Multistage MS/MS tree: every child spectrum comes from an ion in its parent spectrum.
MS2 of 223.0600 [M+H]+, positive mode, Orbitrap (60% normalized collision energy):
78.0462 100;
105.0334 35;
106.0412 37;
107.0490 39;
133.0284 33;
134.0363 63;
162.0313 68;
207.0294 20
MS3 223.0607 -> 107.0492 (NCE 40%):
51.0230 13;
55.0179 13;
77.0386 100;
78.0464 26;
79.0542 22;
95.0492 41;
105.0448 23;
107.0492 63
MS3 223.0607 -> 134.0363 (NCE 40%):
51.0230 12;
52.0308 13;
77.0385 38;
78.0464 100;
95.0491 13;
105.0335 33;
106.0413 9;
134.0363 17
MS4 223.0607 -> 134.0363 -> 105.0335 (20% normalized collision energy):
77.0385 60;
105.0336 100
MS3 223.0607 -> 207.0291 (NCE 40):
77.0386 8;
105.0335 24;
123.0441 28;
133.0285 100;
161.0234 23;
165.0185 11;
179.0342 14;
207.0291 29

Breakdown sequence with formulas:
C11H11O5+ -(C3H5O3)-> C8H6O2+ -(CHO)-> C7H5O+
C11H11O5+ -(CH4)-> C10H7O5+
What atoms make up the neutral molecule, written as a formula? C11H10O5. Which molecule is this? Fraxidin. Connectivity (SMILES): O(C)c1c(OC)cc2ccc(=O)oc2c1O. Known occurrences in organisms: Saposhnikovia divaricata, Salsola laricifolia, Fraxinus ornus, among others.
